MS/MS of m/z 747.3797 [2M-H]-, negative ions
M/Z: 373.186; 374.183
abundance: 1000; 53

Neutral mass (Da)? 374.1930. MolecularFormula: C17H25F3N4O2. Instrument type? Bruker timsTOF Pro 2. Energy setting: 20 eV. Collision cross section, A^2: 264.0.
